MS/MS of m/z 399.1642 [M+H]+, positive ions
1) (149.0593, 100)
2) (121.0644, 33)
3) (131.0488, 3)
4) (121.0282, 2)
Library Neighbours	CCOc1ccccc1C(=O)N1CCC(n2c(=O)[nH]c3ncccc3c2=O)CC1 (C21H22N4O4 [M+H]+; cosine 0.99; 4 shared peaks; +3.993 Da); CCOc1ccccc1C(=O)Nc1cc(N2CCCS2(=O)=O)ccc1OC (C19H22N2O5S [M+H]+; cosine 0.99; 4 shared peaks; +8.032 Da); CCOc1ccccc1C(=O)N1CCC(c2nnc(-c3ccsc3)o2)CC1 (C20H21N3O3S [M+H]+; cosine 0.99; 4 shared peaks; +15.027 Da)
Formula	C18H21F3N4O3
Fragments	149.0593 C9H9O2+; 131.0488 C9H7O+; 121.0644 C8H9O+
Smiles	CCOc1ccccc1C(=O)N1CCC(n2nc(C(F)(F)F)n(C)c2=O)CC1
Instrument	Orbitrap ID-X
Collision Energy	NCE 30
